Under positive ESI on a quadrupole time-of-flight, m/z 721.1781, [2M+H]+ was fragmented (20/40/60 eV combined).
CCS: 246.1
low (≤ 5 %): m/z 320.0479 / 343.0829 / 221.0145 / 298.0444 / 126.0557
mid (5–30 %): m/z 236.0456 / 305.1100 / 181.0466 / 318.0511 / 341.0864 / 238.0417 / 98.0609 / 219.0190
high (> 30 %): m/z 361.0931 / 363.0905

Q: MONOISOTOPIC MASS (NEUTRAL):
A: 360.0852
Q: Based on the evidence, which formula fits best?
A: C16H16ClF3N2O2
Q: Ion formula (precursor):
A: C32H33Cl2F6N4O4+
Q: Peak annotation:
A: 341.0864 C16H16ClF2N2O2+; 98.0609 C5H8NO+
Q: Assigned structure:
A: CN1CC(C(=O)NC2(c3cc(C(F)(F)F)ccc3Cl)CC2)CC1=O
